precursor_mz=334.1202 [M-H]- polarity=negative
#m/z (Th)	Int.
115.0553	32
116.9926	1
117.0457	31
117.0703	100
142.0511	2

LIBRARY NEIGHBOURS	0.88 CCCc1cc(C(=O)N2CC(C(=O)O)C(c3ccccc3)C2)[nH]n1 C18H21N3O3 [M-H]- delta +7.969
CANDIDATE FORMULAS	C19H17N3O3 (+1.4 ppm), C18H22ClNO3 (-4.0 ppm), C19H20ClF2N (+6.7 ppm); 59 CHNOPSFCl formulas within 10 ppm
FORMULA	C19H17N3O3
NAME	(3S,4R)-4-phenyl-1-{pyrazolo[1,5-a]pyridine-3-carbonyl}pyrrolidine-3-carboxylic acid
SMILES	c12ccccn1ncc2C(=O)N1CC(C(=O)O)C(c2ccccc2)C1
INSTRUMENT	Bruker timsTOF Pro 2
COLLISION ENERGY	60 eV
CCS	184.6
